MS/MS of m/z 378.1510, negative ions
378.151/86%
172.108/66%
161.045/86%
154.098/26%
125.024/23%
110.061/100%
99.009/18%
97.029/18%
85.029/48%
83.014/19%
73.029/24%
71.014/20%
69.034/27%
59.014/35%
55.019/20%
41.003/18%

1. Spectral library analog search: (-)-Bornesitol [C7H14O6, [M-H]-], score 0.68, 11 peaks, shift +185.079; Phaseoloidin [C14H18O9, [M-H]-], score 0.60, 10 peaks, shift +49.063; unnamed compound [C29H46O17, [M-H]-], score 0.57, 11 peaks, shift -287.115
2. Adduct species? [M-H]-
3. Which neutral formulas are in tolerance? C15H26FN3O5S (+1.5 ppm), C14H25N3O9 (-2.1 ppm), C20H23F2NO4 (-3.3 ppm), C12H25ClF3N5O3 (-4.0 ppm); 38 CHNOPSFCl formulas within 5 ppm
4. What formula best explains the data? C14H25N3O9
5. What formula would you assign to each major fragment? 172.108 C7H14N3O2-, 161.045 C6H9O5-, 110.061 C6H8NO-, 85.029 C4H5O2-, 59.014 C2H3O2-
6. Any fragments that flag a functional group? 59.014 = acetate or sugar cross-ring ion
7. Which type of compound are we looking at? Organooxygen compounds / Carbohydrates and carbohydrate conjugates
8. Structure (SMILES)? CC1OC(OC2C(O)C(O)C(O)C(O)C2O)C(N)CC1N=C(N)C(=O)O
9. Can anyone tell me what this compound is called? Kasuminl
10. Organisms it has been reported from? Streptomyces kasugaensis, Streptomyces celluloflavus
11. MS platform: Orbitrap ID-X, MSn scans merged into one pseudo-MS2
12. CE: NCE 20/30/40/60 merged
